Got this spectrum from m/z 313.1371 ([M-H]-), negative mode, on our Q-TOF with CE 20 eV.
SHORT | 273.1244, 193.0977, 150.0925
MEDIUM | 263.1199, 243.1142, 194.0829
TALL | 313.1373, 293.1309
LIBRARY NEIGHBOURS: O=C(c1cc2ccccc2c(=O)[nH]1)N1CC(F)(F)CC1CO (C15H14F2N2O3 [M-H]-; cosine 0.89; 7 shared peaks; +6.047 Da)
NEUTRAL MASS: 314.1442
CANDIDATE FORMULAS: C15H20F2N2O3 (+0.6 ppm), C17H24ClFO2 (-1.6 ppm), C10H23FN4O4S (+6.3 ppm), C21H18N2O (+7.8 ppm), C11H16F2N8O (+9.1 ppm); 40 CHNOPSFCl formulas within 10 ppm
FORMULA: C15H20F2N2O3
PRECURSOR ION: C15H19F2N2O3-
FRAGMENTS: 293.1309 C15H18FN2O3-, 263.1199 C14H16FN2O2-, 243.1142 C14H15N2O2-
SMILES: CC(C)Cc1cc(C(=O)N2CC(F)(F)CC2CO)cc(O)n1
